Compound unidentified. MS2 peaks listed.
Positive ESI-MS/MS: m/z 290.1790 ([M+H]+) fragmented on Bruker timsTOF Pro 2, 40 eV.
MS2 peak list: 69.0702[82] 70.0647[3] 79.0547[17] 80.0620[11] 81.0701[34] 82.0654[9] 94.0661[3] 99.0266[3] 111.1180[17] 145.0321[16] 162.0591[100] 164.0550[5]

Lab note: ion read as [M+H]+, so M = 290.1790 - 1.0073 = 289.1717 Da.
Mass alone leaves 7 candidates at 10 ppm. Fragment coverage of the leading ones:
C12H21F2N5O +1.1 ppm, 98%
C14H27NO3S +1.9 ppm, 98%
C15H20FN5 +5.0 ppm, 98%
C14H24FNO4 +9.6 ppm, 98%
Explained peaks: C14H27NO3S ties C15H20FN5. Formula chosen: C14H27NO3S (+1.9 ppm, RDBE 2).
Interpreting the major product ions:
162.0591 C6H12NO2S+, loss of C8H16O
145.0321 C6H9O2S+, loss of C8H19NO
111.1180 C8H15+, loss of C6H13NO3S
94.0661 C6H8N+, loss of C8H20O3S
82.0654 C5H8N+, loss of C9H20O3S
81.0701 C6H9+, loss of C8H19NO3S
80.0620 C6H8+, loss of C8H20NO3S
79.0547 C6H7+, loss of C8H21NO3S
69.0702 C5H9+, loss of C9H19NO3S
Note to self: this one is CC1CC(C)CC(NCC2(O)CCS(=O)(=O)CC2)C1, C14H27NO3S.
